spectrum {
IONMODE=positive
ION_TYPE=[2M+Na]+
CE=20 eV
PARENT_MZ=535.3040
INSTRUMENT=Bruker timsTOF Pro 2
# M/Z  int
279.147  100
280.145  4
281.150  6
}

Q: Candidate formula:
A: C16H20N2O
Q: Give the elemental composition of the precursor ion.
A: C32H40N4NaO2+
Q: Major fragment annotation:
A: 279.147 C16H20N2NaO+
